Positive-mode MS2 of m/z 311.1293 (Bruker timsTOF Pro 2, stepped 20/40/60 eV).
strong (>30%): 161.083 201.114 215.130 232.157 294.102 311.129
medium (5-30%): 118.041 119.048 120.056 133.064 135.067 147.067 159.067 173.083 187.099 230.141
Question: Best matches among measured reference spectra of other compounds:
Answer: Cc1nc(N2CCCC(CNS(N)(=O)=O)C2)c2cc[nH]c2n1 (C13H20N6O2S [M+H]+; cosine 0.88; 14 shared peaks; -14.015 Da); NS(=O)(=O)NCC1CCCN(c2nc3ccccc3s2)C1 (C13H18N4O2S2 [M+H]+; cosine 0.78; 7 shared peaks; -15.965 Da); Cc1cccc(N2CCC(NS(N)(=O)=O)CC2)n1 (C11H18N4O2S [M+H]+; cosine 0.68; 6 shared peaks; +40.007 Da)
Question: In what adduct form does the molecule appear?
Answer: [M+H]+
Question: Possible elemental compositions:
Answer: C12H18N6O2S (+2.7 ppm), C14H16F2N4O2 (-6.8 ppm), C14H19ClN4O2 (+7.6 ppm), C20H19FS (+9.3 ppm); 43 CHNOPSFCl formulas within 10 ppm
Question: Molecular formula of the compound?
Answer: C12H18N6O2S
Question: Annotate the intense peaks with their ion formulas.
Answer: 294.102 C12H16N5O2S+, 232.157 C12H18N5+, 215.130 C12H15N4+, 201.114 C11H13N4+, 161.083 C8H9N4+
Question: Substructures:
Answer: sulfonamide; piperidine; pyrimidine
Question: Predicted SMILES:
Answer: NS(=O)(=O)NCC1CCCN(c2ncnc3[nH]ccc23)C1
